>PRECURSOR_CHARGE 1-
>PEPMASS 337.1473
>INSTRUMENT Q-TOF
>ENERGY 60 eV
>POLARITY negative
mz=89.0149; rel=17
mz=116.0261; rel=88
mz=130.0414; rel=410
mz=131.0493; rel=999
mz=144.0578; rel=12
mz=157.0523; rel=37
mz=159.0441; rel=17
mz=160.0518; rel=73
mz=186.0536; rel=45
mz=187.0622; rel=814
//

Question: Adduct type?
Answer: [M-H]-
Question: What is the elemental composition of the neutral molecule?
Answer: C19H19FN4O
Question: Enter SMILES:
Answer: Cc1nc2cc(C(=O)N(C)C(c3ccc(F)cc3)C3CC3)cnc2[nH]1
